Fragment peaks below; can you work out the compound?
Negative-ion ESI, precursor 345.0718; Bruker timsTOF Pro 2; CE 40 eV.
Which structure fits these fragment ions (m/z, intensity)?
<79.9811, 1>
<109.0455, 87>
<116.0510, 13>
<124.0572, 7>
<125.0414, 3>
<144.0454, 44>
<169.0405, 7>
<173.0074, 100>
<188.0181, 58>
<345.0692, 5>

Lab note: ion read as [M-H]-, so M = 345.0718 + 1.0073 = 346.0791 Da.
Only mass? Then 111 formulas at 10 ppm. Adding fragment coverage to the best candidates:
C15H9F3N6O +0.2 ppm, 100%
C7H11ClF4N10 -0.6 ppm, 100%
C17H15FN2O3S +1.0 ppm, 100%
Explained-intensity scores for C17H15FN2O3S and C15H9F3N6O are indistinguishable; the molecular formula is C17H15FN2O3S (+1.0 ppm, RDBE 11).
Observed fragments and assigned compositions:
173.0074 C7H6FO2S-, loss of C10H8N2O
144.0454 C9H6NO-, loss of C8H8FNO2S
116.0510 C8H6N-, loss of C9H8FNO3S
109.0455 C7H6F-, loss of C10H8N2O3S
Possible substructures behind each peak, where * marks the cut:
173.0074 *S(=O)(=O)c1ccc(F)c(C)c1
144.0454 *c1cc(=O)[nH]c2ccccc12
109.0455 *c1ccc(F)c(C)c1
Result: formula C17H15FN2O3S, SMILES Cc1cc(S(=O)(=O)NCc2cc(=O)[nH]c3ccccc23)ccc1F
